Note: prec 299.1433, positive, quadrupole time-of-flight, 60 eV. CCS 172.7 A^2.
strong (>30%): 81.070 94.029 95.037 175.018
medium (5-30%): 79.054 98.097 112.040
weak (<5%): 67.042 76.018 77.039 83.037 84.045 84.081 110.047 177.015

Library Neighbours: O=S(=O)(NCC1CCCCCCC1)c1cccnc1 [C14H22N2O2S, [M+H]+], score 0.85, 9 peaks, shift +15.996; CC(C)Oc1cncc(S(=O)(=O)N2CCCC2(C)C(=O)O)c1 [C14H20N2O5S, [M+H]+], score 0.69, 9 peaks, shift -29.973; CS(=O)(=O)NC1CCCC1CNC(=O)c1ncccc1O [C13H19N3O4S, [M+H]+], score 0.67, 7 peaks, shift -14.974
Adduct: [M+H]+
Candidate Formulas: C14H22N2O3S (+3.1 ppm), C12H24FO5P (+5.0 ppm), C10H22N2O8 (-5.3 ppm), C9H23ClN6OS (+5.9 ppm); 31 CHNOPSFCl formulas within 10 ppm
Formula: C14H22N2O3S
Smiles: CC(C)Oc1cncc(S(=O)(=O)N2CCCC2(C)C)c1
